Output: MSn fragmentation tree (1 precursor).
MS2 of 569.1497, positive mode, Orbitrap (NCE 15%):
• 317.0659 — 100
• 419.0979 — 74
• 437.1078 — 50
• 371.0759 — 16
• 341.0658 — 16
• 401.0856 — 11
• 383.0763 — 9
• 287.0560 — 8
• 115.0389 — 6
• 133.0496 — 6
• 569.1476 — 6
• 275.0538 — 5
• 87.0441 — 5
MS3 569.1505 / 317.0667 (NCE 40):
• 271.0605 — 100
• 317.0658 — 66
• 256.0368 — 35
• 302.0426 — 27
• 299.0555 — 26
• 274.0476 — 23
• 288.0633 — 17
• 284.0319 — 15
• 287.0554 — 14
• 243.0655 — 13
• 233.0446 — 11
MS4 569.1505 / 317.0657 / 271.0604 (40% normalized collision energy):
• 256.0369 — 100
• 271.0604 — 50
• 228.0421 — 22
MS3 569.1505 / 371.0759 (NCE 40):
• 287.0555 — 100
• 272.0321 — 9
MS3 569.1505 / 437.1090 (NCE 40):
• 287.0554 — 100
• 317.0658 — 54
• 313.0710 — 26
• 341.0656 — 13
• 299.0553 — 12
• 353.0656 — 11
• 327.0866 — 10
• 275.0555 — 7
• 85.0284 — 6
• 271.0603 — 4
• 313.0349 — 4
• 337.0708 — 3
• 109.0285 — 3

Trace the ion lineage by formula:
C25H29O15+, minus C9H16O8 gives C16H13O7+, minus CH2O2 gives C15H11O5+
C25H29O15+, minus C6H14O7 gives C19H15O8+
C25H29O15+, minus C5H8O4 gives C20H21O11+
{"adduct": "[M+H]+", "formula": "C25H28O15", "class": "1-benzopyrans", "smiles": "COc1cc2c(=O)c3c(O)c(C4OC(COC5OCC(O)(CO)C5O)C(O)C(O)C4O)c(O)cc3oc2cc1O", "name": "Polygalaxanthone III"}
